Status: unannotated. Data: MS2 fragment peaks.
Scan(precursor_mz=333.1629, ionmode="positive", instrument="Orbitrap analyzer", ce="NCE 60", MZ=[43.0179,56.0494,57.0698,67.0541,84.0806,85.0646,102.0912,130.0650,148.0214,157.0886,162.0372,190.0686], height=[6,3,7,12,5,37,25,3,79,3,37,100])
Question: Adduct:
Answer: [M+H]+
Question: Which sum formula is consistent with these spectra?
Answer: C18H24N2O2S
Question: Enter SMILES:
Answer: CCCn1cc(SCC(=O)NCC2CCCO2)c2ccccc21
